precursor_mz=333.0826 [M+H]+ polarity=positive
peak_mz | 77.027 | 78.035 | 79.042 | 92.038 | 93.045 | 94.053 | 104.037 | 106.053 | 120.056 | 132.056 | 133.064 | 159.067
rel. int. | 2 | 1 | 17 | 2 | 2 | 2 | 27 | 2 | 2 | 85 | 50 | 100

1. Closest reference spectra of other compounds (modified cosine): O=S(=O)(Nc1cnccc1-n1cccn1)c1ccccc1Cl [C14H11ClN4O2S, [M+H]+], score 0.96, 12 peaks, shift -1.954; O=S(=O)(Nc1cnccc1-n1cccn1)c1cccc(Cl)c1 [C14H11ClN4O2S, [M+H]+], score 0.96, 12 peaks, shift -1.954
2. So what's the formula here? C15H13FN4O2S
3. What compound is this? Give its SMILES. Cc1cc(S(=O)(=O)Nc2cnccc2-n2cccn2)ccc1F
4. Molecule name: 4-fluoro-3-methyl-N-[4-(1H-pyrazol-1-yl)pyridin-3-yl]benzene-1-sulfonamide
5. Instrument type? Bruker timsTOF Pro 2
6. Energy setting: 60 eV
